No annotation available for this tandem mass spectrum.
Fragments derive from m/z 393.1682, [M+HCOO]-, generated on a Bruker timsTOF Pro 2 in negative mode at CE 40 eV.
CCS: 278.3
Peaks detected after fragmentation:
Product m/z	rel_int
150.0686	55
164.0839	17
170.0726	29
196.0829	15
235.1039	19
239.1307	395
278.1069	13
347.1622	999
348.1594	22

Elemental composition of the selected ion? C20H21N6O3-. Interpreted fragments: 347.1622 C19H19N6O-; 239.1307 C14H15N4-; 150.0686 C7H8N3O-. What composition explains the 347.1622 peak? C19H19N6O-. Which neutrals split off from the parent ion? CH2O2 (formic acid from the adduct) to 347.1622. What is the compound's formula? C19H20N6O. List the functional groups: amide; benzene ring; piperazine; pyrazole; pyrimidine. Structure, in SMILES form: C1CN(c2ccnc(-c3ccccc3)n2)CCN1C(=O)c1cn[nH]c1C. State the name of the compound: 4-[4-(5-methyl-1H-pyrazole-4-carbonyl)piperazin-1-yl]-2-phenylpyrimidine.
